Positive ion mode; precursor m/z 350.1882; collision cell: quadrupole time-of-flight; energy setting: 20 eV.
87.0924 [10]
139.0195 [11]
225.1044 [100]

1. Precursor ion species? [M+H]+
2. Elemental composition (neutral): C18H24FN3O3
3. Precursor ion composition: C18H25FN3O3+
4. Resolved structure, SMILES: O=C(NC1CCCCC1)N1CCN(C(=O)c2ccc(O)cc2F)CC1
